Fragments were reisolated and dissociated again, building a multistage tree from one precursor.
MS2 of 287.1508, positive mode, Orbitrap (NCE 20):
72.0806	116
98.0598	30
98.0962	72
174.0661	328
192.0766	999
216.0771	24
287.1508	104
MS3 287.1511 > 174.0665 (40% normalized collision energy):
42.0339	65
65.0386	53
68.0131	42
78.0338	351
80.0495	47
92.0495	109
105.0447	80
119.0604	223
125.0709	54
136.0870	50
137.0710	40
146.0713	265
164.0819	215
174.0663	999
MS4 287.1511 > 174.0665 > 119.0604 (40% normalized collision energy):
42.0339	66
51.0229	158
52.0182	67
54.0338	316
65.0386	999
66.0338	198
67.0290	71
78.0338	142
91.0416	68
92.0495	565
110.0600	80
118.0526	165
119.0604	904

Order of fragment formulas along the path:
C15H19N4O2+ -(C6H11NO)-> C9H8N3O+ -(C2HNO)-> C7H7N2+
{"adduct": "[M+H]+", "formula": "C15H18N4O2", "smiles": "Cc1cc(C)n2ncc(C(=O)N3CCOCC34CC4)c2n1"}
